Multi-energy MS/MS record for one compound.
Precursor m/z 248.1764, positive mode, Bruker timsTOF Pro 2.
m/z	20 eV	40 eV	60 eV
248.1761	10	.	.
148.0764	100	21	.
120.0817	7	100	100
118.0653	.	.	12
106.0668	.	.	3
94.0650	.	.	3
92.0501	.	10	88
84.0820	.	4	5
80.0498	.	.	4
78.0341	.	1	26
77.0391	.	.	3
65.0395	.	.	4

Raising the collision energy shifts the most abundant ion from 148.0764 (C9H10NO+) to 120.0817 (C8H10N+).
1. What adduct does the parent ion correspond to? [M+H]+
2. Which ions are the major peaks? 148.0764 C9H10NO+, 120.0817 C8H10N+, 118.0653 C8H8N+, 92.0501 C6H6N+, 78.0341 C5H4N+
3. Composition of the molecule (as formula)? C14H21N3O
4. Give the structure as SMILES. NC1CCCN(C(=O)CCCc2ccccn2)C1
5. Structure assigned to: 1-(3-aminopiperidin-1-yl)-4-(pyridin-2-yl)butan-1-one
